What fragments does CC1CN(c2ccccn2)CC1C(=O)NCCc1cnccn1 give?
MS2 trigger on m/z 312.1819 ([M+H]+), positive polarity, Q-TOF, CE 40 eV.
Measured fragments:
strong (>30%): 161.107 [C10H13N2+] 171.092 [C11H11N2+] 189.103 [C11H13N2O+]
medium (5-30%): 107.061 [C6H7N2+] 144.081 [C10H10N+] 146.084 [C9H10N2+] 174.079
weak (<5%): 78.035 [C5H4N+] 95.050 [C6H7O+] 95.061 [C5H7N2+] 105.045 [C6H5N2+] 119.062 [C7H7N2+] 130.066 [C9H8N+] 156.068 [C10H8N2+] 159.092 [C10H11N2+] 200.119 [C12H14N3+]
Ion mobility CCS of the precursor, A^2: 172.6
